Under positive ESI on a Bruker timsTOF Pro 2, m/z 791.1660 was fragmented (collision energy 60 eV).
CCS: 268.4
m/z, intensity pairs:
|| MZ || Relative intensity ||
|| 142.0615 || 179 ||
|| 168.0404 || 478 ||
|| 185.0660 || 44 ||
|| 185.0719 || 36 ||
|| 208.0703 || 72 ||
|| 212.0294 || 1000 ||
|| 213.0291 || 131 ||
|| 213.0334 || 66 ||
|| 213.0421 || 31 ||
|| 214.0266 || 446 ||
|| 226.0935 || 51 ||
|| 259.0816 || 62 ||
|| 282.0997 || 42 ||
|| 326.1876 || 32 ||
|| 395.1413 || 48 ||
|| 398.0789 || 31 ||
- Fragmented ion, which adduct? [2M+H]+
- Molecular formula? C16H15ClFN5O4
- SMILES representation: Clc1ccc(N2CC(NC(=O)N3CC4(C3)NC(=O)NC4=O)CC2=O)cc1F
- Known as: N-[1-(4-chloro-3-fluorophenyl)-5-oxopyrrolidin-3-yl]-6,8-dioxo-2,5,7-triazaspiro[3.4]octane-2-carboxamide
